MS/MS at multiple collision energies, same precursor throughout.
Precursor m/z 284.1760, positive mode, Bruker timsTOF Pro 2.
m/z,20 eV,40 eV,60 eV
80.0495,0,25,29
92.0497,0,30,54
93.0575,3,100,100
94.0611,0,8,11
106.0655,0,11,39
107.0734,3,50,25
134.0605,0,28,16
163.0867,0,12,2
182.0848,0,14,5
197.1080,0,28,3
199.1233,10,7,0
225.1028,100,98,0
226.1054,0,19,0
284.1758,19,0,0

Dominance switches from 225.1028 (C14H13N2O+) to 93.0575 (C6H7N+) across the collision energy range.
1. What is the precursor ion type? [M+H]+
2. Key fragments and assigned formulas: 225.1028 C14H13N2O+, 199.1233 C13H15N2+, 197.1080 C13H13N2+, 182.0848 C12H10N2+, 163.0867 C9H11N2O+, 134.0605 C8H8NO+, 107.0734 C7H9N+, 106.0655 C7H8N+
3. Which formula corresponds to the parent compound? C17H21N3O
4. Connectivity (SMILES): CC(C)NC(=O)c1ccc(NCc2ccncc2)cc1C
